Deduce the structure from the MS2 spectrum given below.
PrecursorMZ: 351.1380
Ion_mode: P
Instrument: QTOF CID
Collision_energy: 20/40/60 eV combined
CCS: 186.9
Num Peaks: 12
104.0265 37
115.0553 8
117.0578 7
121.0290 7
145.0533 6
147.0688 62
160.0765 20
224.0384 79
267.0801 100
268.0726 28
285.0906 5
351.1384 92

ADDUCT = [M+H]+
FORMULA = C17H22N2O4S
SMILES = O=C(c1ccc(S(=O)(=O)NC2CC2)cc1)N1CCOCC12CCC2
